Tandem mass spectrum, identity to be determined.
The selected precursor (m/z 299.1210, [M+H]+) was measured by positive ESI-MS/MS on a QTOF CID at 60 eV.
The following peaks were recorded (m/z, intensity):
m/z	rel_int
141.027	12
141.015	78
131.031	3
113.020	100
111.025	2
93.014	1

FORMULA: C14H16F2N2O3
SMILES: CCOC(=O)N1CCN(C(=O)c2ccc(F)cc2F)CC1
